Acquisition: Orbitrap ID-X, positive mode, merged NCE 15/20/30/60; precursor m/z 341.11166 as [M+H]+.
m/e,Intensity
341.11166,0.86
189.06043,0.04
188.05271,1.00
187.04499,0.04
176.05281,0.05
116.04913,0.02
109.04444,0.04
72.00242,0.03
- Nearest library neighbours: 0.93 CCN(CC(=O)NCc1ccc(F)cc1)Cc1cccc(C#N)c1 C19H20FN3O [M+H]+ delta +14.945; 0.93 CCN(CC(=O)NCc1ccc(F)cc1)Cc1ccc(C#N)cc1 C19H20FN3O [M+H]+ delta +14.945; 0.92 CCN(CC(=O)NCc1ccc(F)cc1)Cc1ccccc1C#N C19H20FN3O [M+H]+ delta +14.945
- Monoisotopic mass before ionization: 340.1046
- Candidate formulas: C19H17FN2OS (-0.5 ppm), C13H22ClF5S (-2.1 ppm), C22H16N2S (+2.8 ppm), C12H19F6O2P (+5.0 ppm); 47 CHNOPSFCl formulas within 5 ppm
- Write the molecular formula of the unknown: C19H17FN2OS
- Key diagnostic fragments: 109.04444 = fluorobenzyl
- Write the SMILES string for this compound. Cc1csc(-c2ccc(CNC(=O)Cc3cccc(F)c3)cc2)n1
- Name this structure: 2-(3-FLUOROPHENYL)-N-{[4-(4-METHYL-1,3-THIAZOL-2-YL)PHENYL]METHYL}ACETAMIDE
